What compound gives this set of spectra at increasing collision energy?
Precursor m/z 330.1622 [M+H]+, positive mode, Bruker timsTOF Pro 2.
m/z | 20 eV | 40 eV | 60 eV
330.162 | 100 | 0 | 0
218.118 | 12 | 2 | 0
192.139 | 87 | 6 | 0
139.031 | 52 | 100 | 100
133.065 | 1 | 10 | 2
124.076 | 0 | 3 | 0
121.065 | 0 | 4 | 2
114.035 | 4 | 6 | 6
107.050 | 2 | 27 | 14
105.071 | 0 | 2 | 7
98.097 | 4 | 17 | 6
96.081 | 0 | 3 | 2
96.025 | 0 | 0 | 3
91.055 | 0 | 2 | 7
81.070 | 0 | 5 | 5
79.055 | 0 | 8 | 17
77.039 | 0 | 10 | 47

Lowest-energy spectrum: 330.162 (C18H21FN3O2+) on top. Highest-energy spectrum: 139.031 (C6H4FN2O+) on top.
Q: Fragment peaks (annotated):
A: 218.118 C13H16NO2+; 192.139 C12H18NO+; 139.031 C6H4FN2O+; 107.050 C7H7O+; 98.097 C6H12N+
Q: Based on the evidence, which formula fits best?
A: C18H20FN3O2
Q: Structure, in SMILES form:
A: O=C(Nc1ccncc1F)N1CCC(COc2ccccc2)CC1
